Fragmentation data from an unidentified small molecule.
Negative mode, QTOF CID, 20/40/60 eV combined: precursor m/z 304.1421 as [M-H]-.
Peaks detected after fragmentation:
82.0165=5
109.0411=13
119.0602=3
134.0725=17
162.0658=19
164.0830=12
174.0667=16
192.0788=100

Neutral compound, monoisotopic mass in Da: 305.1488. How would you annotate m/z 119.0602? C7H7N2-. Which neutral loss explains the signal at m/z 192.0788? C5H8N2O. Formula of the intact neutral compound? C14H19N5O3. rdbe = 8. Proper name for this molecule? N-[(3S,4S)-4-[(1-ethyl-1H-pyrazol-4-yl)oxy]oxolan-3-yl]-4-methyl-1H-pyrazole-3-carboxamide. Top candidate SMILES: CCn1cc(OC2COCC2NC(=O)c2n[nH]cc2C)cn1.
